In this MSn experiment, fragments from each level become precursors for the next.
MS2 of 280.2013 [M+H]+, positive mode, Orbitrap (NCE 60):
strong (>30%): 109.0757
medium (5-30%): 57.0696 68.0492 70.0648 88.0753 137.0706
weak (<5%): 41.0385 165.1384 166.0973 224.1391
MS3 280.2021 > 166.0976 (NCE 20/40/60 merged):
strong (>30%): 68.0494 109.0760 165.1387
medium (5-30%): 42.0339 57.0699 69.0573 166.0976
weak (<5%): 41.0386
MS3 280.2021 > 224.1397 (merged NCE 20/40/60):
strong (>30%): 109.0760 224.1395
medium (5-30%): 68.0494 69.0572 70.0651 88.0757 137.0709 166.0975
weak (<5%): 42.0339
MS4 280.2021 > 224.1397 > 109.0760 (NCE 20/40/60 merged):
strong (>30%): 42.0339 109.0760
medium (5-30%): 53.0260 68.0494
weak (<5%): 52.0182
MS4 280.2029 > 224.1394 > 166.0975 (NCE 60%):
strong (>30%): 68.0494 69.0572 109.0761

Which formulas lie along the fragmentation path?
C15H26N3O2+ -(C7H14O)-> C8H12N3O+
C15H26N3O2+ -(C4H8)-> C11H18N3O2+ -(C5H9NO2)-> C6H9N2+
C15H26N3O2+ -(C4H8)-> C11H18N3O2+ -(C3H6O)-> C8H12N3O+
Formula	C15H25N3O2
Smiles	Cc1nn(CC(C)C)c(C)c1CC(=O)N1CC(C)(O)C1
